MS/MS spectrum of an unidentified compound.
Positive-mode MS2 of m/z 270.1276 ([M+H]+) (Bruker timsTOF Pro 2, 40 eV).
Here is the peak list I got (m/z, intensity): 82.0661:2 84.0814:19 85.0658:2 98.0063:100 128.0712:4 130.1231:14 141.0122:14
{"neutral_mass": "269.1198", "precursor_ion": "C12H20N3O2S+", "fragments": "141.0122 C5H5N2OS+; 130.1231 C7H16NO+; 128.0712 C6H10NO2+; 98.0063 C4H4NS+; 84.0814 C5H10N+", "formula": "C12H19N3O2S", "rdbe": "5", "groups": "urea; pyrrolidine; thiazole", "smiles": "CCOCC1CCN(C(=O)NCc2nccs2)C1"}
